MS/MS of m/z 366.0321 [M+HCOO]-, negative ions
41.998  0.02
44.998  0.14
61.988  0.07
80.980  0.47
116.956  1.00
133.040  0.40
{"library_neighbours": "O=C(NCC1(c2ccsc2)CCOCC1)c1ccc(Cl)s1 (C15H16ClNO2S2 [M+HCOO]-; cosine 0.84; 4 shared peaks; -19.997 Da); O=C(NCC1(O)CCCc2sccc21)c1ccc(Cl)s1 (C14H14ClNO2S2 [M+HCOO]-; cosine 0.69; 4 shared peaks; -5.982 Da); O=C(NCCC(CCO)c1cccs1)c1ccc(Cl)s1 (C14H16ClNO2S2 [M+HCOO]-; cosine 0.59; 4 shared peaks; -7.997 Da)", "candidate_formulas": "C14H12ClN3O2S (+0.1 ppm), C6H14Cl2FN7OS (-0.8 ppm), C10H15Cl2F2NO4 (-2.3 ppm), C9H15ClF3N3S2 (-2.8 ppm); 41 CHNOPSFCl formulas within 5 ppm", "formula": "C14H12ClN3O2S", "diagnostic_ions": "41.998 = cyanate", "smiles": "O=C(NCCn1cc(-c2ccoc2)cn1)c1ccc(Cl)s1", "instrument": "Orbitrap ID-X", "collision_energy": "NCE 60%"}
